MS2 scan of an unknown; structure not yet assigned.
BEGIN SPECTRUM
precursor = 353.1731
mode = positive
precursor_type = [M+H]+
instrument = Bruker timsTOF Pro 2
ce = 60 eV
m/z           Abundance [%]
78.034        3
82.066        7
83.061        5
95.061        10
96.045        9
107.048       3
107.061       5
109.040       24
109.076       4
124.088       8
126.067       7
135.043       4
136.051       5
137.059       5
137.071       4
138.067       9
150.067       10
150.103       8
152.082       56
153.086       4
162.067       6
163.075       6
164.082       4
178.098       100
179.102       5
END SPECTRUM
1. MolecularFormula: C18H20N6O2
2. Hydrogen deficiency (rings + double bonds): 12
3. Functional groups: methoxy, tertiary amine, aniline nitrogen, benzene ring, piperazine, pyrimidine
4. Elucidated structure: COc1ccnc(N2CCN(Cc3nc4ccccc4c(=O)[nH]3)CC2)n1
5. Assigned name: 2-{[4-(4-methoxypyrimidin-2-yl)piperazin-1-yl]methyl}-3,4-dihydroquinazolin-4-one
